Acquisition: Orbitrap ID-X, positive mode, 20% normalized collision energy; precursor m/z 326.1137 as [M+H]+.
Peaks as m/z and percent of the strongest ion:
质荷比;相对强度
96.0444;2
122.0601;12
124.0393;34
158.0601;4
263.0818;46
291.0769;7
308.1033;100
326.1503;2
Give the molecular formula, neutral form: C17H15N3O4
Annotated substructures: amide, lactam, ketone, alcohol, benzene ring, pyridine
Give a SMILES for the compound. NC(=O)CN1C(=O)C(O)(CC(=O)c2ccccn2)c2ccccc21
